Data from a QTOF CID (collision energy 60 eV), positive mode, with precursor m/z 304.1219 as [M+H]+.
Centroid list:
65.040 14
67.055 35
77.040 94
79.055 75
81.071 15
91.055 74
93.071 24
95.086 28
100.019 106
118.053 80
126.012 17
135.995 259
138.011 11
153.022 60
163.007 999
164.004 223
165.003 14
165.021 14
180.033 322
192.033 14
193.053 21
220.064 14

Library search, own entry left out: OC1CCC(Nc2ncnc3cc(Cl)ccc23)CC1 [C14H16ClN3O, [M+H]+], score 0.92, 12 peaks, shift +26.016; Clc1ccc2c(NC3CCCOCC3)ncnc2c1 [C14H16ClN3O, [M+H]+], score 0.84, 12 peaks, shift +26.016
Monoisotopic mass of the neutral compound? 303.1138
Formulas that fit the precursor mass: C13H21NO5S (+1.9 ppm), C16H18ClN3O (+2.6 ppm), C15H23Cl2NO (-3.5 ppm), C10H19F2NO7 (+5.5 ppm); 36 CHNOPSFCl formulas within 10 ppm
Predicted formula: C16H18ClN3O
Substructure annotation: benzene ring; pyrimidine; aryl chloride
Which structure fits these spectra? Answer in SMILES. Clc1ccc2c(NCC3CC4(CCOC4)C3)ncnc2c1
What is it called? 7-chloro-N-({6-oxaspiro[3.4]octan-2-yl}methyl)quinazolin-4-amine
